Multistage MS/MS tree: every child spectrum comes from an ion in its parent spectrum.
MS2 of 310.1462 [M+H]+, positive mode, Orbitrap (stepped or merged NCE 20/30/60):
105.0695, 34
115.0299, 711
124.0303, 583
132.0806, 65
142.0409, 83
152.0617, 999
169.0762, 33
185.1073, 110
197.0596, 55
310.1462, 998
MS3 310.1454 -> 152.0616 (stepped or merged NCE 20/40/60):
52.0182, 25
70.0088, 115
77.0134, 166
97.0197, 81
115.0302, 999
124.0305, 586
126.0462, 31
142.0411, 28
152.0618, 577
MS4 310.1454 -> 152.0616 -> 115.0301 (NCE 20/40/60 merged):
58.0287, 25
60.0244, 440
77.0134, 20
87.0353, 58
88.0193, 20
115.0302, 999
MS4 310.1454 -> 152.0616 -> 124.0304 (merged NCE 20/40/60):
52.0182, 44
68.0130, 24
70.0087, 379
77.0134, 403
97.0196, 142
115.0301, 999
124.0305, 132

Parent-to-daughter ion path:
C17H17FN5+ -(C10H10N2)-> C7H7FN3+ -(C2H4)-> C5H3FN3+
- Which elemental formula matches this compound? C17H16FN5
- Elucidated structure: Fc1cnc(N2CC(n3c(C4CC4)nc4ccccc43)C2)nc1
